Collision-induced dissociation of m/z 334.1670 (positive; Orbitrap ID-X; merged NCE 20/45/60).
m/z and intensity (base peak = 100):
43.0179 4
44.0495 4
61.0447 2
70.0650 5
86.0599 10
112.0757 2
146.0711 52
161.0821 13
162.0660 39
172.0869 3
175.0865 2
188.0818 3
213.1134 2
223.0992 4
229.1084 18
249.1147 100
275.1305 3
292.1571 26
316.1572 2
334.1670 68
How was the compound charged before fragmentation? [M+H]+. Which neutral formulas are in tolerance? C16H28FNOS2 (+0.3 ppm), C16H20FN5O2 (-1.1 ppm), C18H24ClN3O (-3.2 ppm), C13H26F3NO3S (+3.5 ppm); 19 CHNOPSFCl formulas within 5 ppm. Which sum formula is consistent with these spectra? C16H20FN5O2. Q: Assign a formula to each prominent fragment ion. 292.1571 C14H19FN5O+, 249.1147 C12H14FN4O+, 229.1084 C12H13N4O+, 161.0821 C8H9N4+, 146.0711 C8H8N3+, 86.0599 C4H8NO+, 70.0650 C4H8N+, 44.0495 C2H6N+. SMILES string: CC(=O)N1CCN(c2cc(-c3noc(C(C)(C)F)n3)ccn2)CC1.
